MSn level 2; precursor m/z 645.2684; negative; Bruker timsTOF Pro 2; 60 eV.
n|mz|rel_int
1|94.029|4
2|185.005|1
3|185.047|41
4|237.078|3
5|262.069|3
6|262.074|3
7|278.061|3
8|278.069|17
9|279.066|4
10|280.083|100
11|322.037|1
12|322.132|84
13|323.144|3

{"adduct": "[2M-H]-", "formula": "C17H17N5O2", "fragments": "322.132 C17H16N5O2-, 280.083 C14H10N5O2-, 185.047 C9H5N4O-", "name": "6-(propan-2-yloxy)-N-[3-(4H-1,2,4-triazol-3-yl)phenyl]pyridine-3-carboxamide", "smiles": "CC(C)Oc1ccc(C(=O)Nc2cccc(-c3nnc[nH]3)c2)cn1"}
